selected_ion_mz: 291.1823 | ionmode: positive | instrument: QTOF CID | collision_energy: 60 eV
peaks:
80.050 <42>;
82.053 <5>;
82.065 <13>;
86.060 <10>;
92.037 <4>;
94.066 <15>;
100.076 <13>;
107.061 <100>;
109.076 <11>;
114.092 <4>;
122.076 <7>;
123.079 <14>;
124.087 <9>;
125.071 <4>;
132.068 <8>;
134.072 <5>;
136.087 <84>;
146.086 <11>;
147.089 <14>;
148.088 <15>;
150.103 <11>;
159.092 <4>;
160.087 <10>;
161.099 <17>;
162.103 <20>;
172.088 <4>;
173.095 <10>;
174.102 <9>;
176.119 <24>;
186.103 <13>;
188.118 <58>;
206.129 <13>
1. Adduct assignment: [M+H]+
2. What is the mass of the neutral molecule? 290.1743
3. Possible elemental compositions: C8H22N10S (+0.2 ppm), C15H22N4O2 (+2.6 ppm), C10H23ClN8 (+5.5 ppm), C8H19FN10O (+7.9 ppm), C10H20F2N8 (-9.9 ppm); 12 CHNOPSFCl formulas within 10 ppm
4. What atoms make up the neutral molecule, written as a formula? C15H22N4O2
5. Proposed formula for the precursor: C15H23N4O2+
6. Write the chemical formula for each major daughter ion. 188.118 C11H14N3+, 136.087 C7H10N3+, 107.061 C6H7N2+
7. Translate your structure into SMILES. CC(=O)N1CCOC2CCN(c3ncc(C)c(C)n3)CC21
